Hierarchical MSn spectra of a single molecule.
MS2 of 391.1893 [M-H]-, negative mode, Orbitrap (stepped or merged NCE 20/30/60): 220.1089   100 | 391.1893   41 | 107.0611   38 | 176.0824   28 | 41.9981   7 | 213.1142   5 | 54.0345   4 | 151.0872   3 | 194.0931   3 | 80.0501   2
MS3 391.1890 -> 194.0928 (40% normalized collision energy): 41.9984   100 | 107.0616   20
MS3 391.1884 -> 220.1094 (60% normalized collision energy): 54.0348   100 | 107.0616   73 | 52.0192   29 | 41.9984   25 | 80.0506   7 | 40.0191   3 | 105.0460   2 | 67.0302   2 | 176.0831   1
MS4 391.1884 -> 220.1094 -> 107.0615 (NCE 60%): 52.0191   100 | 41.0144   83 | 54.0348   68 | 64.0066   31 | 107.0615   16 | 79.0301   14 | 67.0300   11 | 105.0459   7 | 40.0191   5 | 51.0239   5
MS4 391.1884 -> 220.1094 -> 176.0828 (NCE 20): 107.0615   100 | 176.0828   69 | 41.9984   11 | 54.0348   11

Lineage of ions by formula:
C21H23N6O2- -(C12H11N3)-> C9H12N3O2-
C21H23N6O2- -(C10H9N3)-> C11H14N3O2- -(C5H7NO2)-> C6H7N2-
C21H23N6O2- -(C10H9N3)-> C11H14N3O2- -(C2H4O)-> C9H10N3O-
{"formula": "C21H24N6O2", "smiles": "CC1Cc2c(C(=O)N3CCn4c(Cc5ccccc5)nnc4C3)n[nH]c2C(C)O1"}
